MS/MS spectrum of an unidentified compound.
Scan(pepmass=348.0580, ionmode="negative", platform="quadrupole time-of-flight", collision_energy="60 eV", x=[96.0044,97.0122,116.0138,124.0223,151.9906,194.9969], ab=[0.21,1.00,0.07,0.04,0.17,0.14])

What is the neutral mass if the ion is [M-H]-? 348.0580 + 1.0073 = 349.0653 Da.
There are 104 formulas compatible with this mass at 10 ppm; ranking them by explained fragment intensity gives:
C16H16ClN3O2S +0.3 ppm, 100%
C9H16ClN9S2 -1.7 ppm, 100%
C9H7F4N9O2 -1.7 ppm, 100%
C11H17Cl2N7S +2.7 ppm, 100%
The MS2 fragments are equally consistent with C16H16ClN3O2S and with C9H16ClN9S2; C16H16ClN3O2S is the formula (+0.3 ppm, RDBE 10).
Fragments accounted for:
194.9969 C8H4ClN2O2-, loss of C8H11NS
151.9906 C7H3ClNO-, loss of C9H12N2OS
124.0223 C6H6NS-, loss of C10H9ClN2O2
116.0138 C7H2NO-, loss of C9H13ClN2OS
96.0044 C5H4S-, loss of C11H11ClN3O2
Q: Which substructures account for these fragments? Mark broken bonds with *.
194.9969 *NC(=O)c1ccc(Cl)cc1NC(*)=O
124.0223 *c1scnc1C1CC1
Compound: N-[5-chloro-2-(ethylcarbamoyl)phenyl]-4-cyclopropyl-1,3-thiazole-5-carboxamide. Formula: C16H16ClN3O2S. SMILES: CCNC(=O)c1ccc(Cl)cc1NC(=O)c1scnc1C1CC1.
